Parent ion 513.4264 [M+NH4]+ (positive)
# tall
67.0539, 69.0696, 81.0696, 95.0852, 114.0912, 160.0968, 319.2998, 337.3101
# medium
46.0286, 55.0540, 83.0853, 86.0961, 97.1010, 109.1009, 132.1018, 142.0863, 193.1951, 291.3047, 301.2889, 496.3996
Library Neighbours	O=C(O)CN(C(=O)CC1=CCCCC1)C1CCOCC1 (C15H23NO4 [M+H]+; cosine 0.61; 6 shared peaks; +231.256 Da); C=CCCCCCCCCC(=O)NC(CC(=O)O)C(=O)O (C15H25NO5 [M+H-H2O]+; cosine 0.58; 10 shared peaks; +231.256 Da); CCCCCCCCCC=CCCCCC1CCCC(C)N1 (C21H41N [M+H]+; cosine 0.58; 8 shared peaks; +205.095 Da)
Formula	C29H53NO5
Fragments	319.2998 C22H39O+, 160.0968 C7H14NO3+, 69.0696 C5H9+
Diagnostic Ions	86.0961 = leucine/isoleucine immonium
Name	orlistat
Smiles	CCCCCCCCCCCC(CC1OC(=O)C1CCCCCC)OC(=O)C(CC(C)C)NC=O
Instrument	Orbitrap ID-X
Collision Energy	merged NCE 15/20/60
